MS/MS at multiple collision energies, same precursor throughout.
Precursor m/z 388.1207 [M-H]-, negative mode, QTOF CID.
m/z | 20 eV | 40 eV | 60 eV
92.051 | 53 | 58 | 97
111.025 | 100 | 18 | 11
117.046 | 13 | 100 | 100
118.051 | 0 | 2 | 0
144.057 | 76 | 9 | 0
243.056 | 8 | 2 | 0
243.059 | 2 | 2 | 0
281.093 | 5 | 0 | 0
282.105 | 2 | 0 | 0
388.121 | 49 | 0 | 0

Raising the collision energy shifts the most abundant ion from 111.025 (C6H4FO-) to 117.046 (C7H5N2-).
Question: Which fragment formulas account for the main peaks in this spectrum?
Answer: 144.057 C8H6N3-; 117.046 C7H5N2-; 111.025 C6H4FO-
Question: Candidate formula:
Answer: C21H16FN5O2
Question: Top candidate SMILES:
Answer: c1cc(F)cc(Oc2ncccc2CNC(=O)c2cnn(-c3ccccc3)n2)c1
